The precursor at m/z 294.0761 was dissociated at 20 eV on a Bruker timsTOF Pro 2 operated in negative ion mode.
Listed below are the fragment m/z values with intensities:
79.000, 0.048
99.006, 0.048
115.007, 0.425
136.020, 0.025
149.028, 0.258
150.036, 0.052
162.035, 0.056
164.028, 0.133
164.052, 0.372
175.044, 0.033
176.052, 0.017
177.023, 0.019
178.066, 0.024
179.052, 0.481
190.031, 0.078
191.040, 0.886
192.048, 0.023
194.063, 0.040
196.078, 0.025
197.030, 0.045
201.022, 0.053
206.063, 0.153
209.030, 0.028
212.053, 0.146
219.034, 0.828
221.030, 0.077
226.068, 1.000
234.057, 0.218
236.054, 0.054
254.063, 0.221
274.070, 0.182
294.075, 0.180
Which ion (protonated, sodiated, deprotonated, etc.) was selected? [M-H]-
Neutral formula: C12H13F4NO3
What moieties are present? amide, methoxy, benzene ring, trifluoromethyl, aryl fluoride
Structural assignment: COc1ccc(CNC(=O)COCC(F)(F)F)cc1F
